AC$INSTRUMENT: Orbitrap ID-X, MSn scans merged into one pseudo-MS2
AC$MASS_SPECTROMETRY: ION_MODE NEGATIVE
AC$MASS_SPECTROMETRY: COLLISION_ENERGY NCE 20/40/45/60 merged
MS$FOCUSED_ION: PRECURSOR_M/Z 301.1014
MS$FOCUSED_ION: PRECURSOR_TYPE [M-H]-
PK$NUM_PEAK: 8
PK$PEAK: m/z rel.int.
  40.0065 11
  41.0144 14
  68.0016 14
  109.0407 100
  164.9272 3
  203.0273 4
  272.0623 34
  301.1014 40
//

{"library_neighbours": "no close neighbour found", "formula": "C16H18N2O2S", "precursor_ion": "C16H17N2O2S-", "fragments": "272.0623 C14H12N2O2S-, 203.0273 C10H7N2OS-", "smiles": "n1c(NC(=O)C2CC2)sc(C)c1-c1ccc(OCC)cc1", "name": "N-[4-(4-ethoxyphenyl)-5-methyl-1,3-thiazol-2-yl]cyclopropanecarboxamide"}
